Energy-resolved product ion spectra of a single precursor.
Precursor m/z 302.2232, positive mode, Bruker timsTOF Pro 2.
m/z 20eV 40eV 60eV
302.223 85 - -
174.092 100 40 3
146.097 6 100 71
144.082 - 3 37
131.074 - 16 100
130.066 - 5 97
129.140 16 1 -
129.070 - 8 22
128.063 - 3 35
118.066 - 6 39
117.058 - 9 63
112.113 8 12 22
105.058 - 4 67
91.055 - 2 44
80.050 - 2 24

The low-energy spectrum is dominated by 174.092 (C11H12NO+), the high-energy spectrum by 131.074 (C9H9N+).
Adduct	[M+H]+
Fragments	174.092 C11H12NO+; 146.097 C10H12N+; 144.082 C10H10N+; 131.074 C9H9N+; 130.066 C9H8N+; 129.140 C7H17N2+; 129.070 C10H9+; 128.063 C10H8+
Formula	C18H27N3O
Smiles	C1CC1c1cc(C(=O)NC2CCCN(CC)C2)c(C2CC2)[nH]1
